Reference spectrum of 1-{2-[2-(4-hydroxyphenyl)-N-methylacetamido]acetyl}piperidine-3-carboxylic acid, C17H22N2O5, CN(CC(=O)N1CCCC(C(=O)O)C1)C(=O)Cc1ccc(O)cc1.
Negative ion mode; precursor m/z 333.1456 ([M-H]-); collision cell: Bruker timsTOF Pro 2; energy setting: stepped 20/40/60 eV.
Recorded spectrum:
87.056,0.056 C3H7N2O-
105.034,0.065 C7H5O-
128.072,0.448 C6H10NO2-
133.030,0.072 C8H5O2-
155.119,0.308 C8H15N2O-
199.109,1.000 C9H15N2O3-
204.067,0.205 C11H10NO3-
289.156,0.063 C16H21N2O3-
333.146,0.674 C17H21N2O5-
